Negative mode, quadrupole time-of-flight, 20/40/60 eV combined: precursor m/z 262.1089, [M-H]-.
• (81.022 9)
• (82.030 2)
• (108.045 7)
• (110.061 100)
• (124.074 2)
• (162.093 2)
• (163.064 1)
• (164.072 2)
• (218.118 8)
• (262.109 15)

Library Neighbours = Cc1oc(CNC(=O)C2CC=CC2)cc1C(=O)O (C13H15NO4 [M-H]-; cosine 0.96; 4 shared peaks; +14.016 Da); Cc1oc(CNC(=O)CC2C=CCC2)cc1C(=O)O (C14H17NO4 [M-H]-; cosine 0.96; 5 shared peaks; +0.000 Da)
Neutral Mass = 263.1158
Candidate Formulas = C14H17NO4 (+1.6 ppm), C11H18FNO5 (-2.8 ppm), C9H18ClN5O2 (+4.8 ppm), C9H17F4NO3 (+6.5 ppm); 14 CHNOPSFCl formulas within 10 ppm
Formula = C14H17NO4
Fragments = 218.118 C13H16NO2-, 110.061 C6H8NO-, 108.045 C6H6NO-, 81.022 C4H3NO-
Groups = carboxylic acid, amide, furan
Smiles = O=C(NCc1cc(C(=O)O)c(C)o1)C1CC=CCC1
